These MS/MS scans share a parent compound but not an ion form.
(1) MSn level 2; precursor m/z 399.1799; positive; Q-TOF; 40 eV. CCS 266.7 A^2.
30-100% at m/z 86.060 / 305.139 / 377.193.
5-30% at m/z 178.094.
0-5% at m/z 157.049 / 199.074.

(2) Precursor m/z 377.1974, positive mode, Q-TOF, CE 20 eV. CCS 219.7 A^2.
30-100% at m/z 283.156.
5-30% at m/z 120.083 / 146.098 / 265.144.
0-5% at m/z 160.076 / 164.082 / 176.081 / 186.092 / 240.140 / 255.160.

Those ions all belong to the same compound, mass 376.1907 from 399.1799 as [M+Na]+; 376.1901 from 377.1974 as [M+H]+.
What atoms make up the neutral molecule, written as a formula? C22H24N4O2
Can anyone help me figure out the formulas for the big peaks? from the [M+H]+ precursor, 283.156 C16H19N4O+; 265.144 C16H17N4+; 255.160 C15H19N4+; 146.098 C10H12N+; 120.083 C8H10N+
Which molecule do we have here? 1-(1-methyl-1H-pyrazol-4-yl)-3-{[2-methyl-3-(phenoxymethyl)phenyl]amino}pyrrolidin-2-one
Top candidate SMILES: Cc1c(COc2ccccc2)cccc1NC1CCN(c2cnn(C)c2)C1=O
